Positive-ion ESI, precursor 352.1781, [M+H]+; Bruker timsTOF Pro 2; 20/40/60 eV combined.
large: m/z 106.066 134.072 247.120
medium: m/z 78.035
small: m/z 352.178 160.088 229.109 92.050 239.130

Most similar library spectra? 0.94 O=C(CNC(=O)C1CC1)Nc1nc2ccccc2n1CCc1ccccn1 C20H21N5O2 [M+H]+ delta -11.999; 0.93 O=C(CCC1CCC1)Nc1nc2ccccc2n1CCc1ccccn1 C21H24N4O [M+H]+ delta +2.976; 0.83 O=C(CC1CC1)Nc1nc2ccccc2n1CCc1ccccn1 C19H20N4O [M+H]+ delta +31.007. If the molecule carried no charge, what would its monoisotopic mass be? 351.1695. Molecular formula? C19H21N5O2. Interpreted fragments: 247.120 C12H15N4O2+; 160.088 C9H10N3+; 134.072 C7H8N3+; 106.066 C7H8N+; 78.035 C5H4N+. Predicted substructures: amide; benzene ring; pyridine; imidazole. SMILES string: CC(=O)NC(C)C(=O)Nc1nc2ccccc2n1CCc1ccccn1.
